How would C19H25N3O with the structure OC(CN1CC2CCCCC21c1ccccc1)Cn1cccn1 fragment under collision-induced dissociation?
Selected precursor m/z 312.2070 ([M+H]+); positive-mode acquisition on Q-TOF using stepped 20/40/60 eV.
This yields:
{"mz_values": [69.045,81.045,86.060,91.054,107.061,111.056,125.072,128.062,129.071,154.098,171.118,312.207],
 "intensity_values": [4,7,7,15,3,4,100,4,10,53,3,30],
 "assignment": ["C3H5N2+","C4H5N2+","C4H8NO+","C7H7+","C6H7N2+","C5H7N2O+","C6H9N2O+","C10H8+","C10H9+","C7H12N3O+","C13H15+","C19H26N3O+"]}
